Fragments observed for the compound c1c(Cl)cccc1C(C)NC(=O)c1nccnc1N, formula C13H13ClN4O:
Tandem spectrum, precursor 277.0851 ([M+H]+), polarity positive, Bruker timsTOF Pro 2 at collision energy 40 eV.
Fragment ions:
77.0394:16[C6H5+] 94.0404:86[C4H4N3+] 96.0566:4[C4H6N3+] 103.0548:100[C8H7+] 122.0355:17[C5H4N3O+] 139.0316:88[C8H8Cl+]
CCS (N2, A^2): 171.8
